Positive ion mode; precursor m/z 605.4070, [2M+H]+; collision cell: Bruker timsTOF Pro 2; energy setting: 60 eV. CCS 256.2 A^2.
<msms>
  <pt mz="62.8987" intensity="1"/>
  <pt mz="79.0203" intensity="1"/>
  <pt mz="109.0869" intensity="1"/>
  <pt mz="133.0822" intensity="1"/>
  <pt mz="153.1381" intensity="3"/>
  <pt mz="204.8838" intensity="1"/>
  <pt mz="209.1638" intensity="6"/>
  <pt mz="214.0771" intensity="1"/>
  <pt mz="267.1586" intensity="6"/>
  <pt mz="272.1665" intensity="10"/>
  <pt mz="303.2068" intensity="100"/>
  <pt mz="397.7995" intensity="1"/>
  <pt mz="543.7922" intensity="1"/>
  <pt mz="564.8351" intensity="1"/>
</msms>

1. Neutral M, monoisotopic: 302.1994
2. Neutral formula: C18H26N2O2
3. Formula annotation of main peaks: 303.2068 C18H27N2O2+; 272.1665 C17H22NO2+; 209.1638 C12H21N2O+; 153.1381 C9H17N2+
4. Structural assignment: CC(Oc1ccccc1)C(=O)NC1CC2CCCC(C1)N2C
